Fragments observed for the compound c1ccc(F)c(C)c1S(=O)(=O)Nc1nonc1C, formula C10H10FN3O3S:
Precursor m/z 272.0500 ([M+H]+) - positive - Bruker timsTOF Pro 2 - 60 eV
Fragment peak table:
83.0297	100
109.0446	89
89.0393	13
110.0537	4
77.0383	3
Collision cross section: 153.3
